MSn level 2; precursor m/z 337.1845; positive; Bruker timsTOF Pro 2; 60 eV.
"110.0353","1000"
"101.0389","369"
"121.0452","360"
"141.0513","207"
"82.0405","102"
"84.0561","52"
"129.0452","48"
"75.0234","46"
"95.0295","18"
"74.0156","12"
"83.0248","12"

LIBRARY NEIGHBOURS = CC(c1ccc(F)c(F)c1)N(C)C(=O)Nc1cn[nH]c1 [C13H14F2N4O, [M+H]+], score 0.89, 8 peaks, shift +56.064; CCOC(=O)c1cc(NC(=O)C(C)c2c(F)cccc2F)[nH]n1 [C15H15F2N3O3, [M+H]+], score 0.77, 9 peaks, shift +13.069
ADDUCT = [M+H]+
CANDIDATE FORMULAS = C19H26ClFN2 (+1.1 ppm), C17H22F2N4O (+3.1 ppm), C20H21FN4 (+6.5 ppm), C13H29N4O2PS (+7.0 ppm), C12H25FN6O2S (+8.5 ppm); 29 CHNOPSFCl formulas within 10 ppm
FORMULA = C17H22F2N4O
SMILES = n1cc(NC(=O)N(C)C(C)c2cc(F)ccc2F)cn1C(C)(C)C
